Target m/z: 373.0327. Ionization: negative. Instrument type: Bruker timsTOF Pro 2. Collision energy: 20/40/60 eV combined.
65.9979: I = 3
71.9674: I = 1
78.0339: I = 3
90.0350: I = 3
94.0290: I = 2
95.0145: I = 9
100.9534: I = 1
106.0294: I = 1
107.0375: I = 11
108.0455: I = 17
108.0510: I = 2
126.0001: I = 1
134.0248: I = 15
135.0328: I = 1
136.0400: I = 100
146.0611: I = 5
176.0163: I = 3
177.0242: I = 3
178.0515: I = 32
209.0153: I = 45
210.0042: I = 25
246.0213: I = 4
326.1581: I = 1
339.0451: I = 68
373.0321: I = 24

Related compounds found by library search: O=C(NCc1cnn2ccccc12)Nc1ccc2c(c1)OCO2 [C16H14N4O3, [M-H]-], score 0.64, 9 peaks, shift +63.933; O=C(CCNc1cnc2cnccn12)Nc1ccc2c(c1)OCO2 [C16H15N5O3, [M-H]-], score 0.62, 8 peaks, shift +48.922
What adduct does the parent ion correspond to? [M-H]-
Monoisotopic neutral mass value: 374.0395
Possible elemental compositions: C17H14N2O4S2 (+1.3 ppm), C16H9F2N4O3P (+5.2 ppm), C10H11FN8O3S2 (+5.4 ppm); 194 CHNOPSFCl formulas within 10 ppm
Which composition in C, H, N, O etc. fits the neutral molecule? C17H14N2O4S2
Determine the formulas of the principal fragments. 210.0042 C9H8NOS2-; 178.0515 C9H8NO3-; 136.0400 C7H6NO2-; 134.0248 C7H4NO2-; 108.0455 C6H6NO-
Compound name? N-(1,3-dioxaindan-5-yl)-2-({[2-(furan-2-yl)-1,3-thiazol-4-yl]methyl}sulfanyl)acetamide
SMILES: O=C(CSCc1csc(-c2ccco2)n1)Nc1ccc2c(c1)OCO2
